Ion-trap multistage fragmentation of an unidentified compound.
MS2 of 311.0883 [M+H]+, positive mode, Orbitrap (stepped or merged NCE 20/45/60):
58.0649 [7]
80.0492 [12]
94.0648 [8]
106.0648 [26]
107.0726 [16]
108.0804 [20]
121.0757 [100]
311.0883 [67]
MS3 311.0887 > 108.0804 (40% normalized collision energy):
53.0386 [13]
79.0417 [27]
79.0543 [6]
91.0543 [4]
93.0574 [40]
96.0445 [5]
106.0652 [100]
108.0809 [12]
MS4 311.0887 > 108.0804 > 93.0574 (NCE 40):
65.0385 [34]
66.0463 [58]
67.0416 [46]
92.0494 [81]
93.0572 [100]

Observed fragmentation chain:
C14H19N2O2S2+ -(C7H9NO2S2)-> C7H10N+ -(CH3)-> C6H7N+
Question: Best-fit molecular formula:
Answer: C14H18N2O2S2
Question: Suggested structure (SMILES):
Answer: Cc1cc(S(=O)(=O)N(C)C(C)c2cccnc2)sc1C
